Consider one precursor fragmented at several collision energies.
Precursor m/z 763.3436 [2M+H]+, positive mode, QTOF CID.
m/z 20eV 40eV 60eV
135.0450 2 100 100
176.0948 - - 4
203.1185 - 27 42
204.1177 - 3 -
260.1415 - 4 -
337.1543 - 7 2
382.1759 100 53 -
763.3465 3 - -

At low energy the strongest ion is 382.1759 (C21H24N3O4+), but at high energy 135.0450 (C8H7O2+) outgrows it.
Which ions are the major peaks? 382.1759 C21H24N3O4+, 203.1185 C12H15N2O+, 135.0450 C8H7O2+. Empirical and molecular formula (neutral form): C21H23N3O4. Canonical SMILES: CC(Nc1ccc(N2CCCC2=O)cc1)C(=O)NCc1ccc2c(c1)OCO2.
